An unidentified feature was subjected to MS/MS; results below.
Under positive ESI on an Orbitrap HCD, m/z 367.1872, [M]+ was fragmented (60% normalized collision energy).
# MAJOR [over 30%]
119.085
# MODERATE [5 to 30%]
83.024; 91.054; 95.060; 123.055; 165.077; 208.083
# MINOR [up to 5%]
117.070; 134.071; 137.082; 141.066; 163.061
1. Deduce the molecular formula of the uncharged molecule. C19H23N6O2+
2. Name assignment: 7-[(2,5-dimethylphenyl)methyl]-3,4,9-trimethyl-5,7,9-trihydro-1H,4H-1,2,4-tria zino[4,3-h]purine-6,8-dione
3. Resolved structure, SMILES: C(c1cc(C)ccc1C)N1C(=O)C2C(=NC3=[N+]2C(C)C(C)=NN3)N(C)C1=O
